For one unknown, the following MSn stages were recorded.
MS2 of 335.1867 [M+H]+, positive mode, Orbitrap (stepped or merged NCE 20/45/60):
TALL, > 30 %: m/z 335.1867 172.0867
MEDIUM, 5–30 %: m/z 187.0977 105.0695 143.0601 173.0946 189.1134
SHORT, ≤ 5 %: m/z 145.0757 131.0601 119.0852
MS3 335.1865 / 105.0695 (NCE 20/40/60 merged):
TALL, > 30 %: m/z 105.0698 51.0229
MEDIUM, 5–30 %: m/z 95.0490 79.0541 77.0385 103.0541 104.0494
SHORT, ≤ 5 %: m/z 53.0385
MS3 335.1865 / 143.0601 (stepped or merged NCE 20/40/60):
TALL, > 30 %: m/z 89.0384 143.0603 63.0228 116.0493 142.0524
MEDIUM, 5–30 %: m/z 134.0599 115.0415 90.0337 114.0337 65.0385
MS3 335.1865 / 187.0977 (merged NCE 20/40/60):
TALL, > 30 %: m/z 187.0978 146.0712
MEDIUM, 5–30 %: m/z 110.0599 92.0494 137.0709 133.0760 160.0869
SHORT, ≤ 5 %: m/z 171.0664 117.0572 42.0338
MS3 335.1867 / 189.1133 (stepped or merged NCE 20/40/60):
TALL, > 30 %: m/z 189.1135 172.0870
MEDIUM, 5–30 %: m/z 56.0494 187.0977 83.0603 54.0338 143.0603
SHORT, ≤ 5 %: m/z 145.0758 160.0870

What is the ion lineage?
C20H23N4O+, minus C12H14N4O gives C8H9+
C20H23N4O+, minus C11H16N2O gives C9H7N2+
C20H23N4O+, minus C10H12O gives C10H11N4+
C20H23N4O+, minus C10H10O gives C10H13N4+
Give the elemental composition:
C20H22N4O
Annotated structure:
Cc1ccccc1CCC(=O)NCc1ccc(-c2cnn(C)c2)nc1
